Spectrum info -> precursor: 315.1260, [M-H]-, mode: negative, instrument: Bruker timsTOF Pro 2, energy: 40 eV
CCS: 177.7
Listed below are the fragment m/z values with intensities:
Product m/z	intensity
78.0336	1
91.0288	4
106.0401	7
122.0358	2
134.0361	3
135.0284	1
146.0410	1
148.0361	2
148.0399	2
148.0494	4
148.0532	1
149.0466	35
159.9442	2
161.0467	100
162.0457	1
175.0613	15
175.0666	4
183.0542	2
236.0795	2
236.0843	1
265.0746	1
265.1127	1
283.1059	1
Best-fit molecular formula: C16H17FN4O2
Output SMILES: COC(c1ccccc1F)C(C)Nc1ncnc2onc(C)c12
